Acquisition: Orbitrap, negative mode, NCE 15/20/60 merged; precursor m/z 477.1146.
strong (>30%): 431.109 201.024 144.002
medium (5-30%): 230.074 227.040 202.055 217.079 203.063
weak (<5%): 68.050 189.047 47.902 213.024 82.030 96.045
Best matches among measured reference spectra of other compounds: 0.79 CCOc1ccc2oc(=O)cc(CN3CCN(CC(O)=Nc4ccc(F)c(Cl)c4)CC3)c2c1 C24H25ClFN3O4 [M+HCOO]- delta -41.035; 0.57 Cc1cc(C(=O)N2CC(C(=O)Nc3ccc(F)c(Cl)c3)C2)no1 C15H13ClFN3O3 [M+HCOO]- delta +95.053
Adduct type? [M+HCOO]-
Candidate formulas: C16H24F4N2O3S2 (-0.1 ppm), C21H19ClF2N4O2 (-0.1 ppm), C10H17F4N10O3P (+1.2 ppm); 138 CHNOPSFCl formulas within 5 ppm
Which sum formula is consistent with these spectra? C21H19ClF2N4O2
Label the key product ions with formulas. 431.109 C21H18ClF2N4O2-; 227.040 C10H9ClFN2O-; 201.024 C8H7ClFN2O-; 144.002 C6H4ClFN-; 68.050 C4H6N-
2D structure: O=C(CN1CCC2(CC1)N=C(c1cccc(F)c1)C(=O)N2)Nc1ccc(F)c(Cl)c1
